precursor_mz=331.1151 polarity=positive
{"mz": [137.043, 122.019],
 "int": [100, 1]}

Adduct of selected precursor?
[M+H]+
Monoisotopic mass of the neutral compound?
330.1072
Formulas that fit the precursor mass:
C12H22ClF2N2O2P (+0.8 ppm), C14H22N2O3S2 (+1.9 ppm), C14H25ClF2S2 (+7.3 ppm); 69 CHNOPSFCl formulas within 10 ppm
Determine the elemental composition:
C14H22N2O3S2
State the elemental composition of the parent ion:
C14H23N2O3S2+
Major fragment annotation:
137.043 C8H9S+
Molecular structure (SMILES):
C(CS(=O)(=O)N1CCOCC1)NCc1ccc(SC)cc1
MS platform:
Bruker timsTOF Pro 2
Which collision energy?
20 eV
CCS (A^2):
258.2
